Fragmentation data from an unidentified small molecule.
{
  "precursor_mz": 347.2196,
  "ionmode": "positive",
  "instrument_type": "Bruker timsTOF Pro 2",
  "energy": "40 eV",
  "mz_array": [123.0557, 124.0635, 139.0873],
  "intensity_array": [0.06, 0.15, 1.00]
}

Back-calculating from [M+H]+, 347.2196 - 1.0073 yields a neutral mass of 346.2123 Da.
Candidates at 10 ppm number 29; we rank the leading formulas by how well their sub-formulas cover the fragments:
C12H29F3N6S -0.9 ppm, 100%
C14H27FN6O3 -1.6 ppm, 100%
C17H26N6O2 +1.7 ppm, 100%
C15H31N4O3P -3.0 ppm, 100%
Coverage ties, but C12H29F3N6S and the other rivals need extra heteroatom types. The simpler C17H26N6O2 is right (+1.7 ppm; RDBE 8).
Taking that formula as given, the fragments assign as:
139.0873 C7H11N2O+, loss of C10H16N4O
123.0557 C6H7N2O+, loss of C11H20N4O
The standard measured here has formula C17H26N6O2 and structure CNC(=O)c1ccn(C2CCCN(Cc3c(C)nn(C)c3OC)C2)n1.
Stereochemical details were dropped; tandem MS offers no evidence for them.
